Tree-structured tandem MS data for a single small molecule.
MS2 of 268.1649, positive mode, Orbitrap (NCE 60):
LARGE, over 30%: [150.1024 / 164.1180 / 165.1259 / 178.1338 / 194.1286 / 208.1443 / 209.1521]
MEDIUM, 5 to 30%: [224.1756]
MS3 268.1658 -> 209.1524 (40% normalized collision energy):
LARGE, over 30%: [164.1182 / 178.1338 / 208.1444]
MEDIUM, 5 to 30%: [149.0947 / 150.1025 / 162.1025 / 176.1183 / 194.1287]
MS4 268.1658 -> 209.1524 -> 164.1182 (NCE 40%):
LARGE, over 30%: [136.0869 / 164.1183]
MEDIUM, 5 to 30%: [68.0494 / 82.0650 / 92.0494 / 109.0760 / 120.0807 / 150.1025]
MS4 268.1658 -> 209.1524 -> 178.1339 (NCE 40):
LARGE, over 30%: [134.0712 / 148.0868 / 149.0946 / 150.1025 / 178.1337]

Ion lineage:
C13H22N3O3+ -(C2H3O2)-> C11H19N3O+ -(C2H5O)-> C9H14N3+
C13H22N3O3+ -(C2H3O2)-> C11H19N3O+ -(CH3O)-> C10H16N3+
{"adduct": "[M+H]+", "formula": "C13H21N3O3", "smiles": "CCN(CCO)c1cc(C(C)(C)C)nc(C(=O)O)n1"}
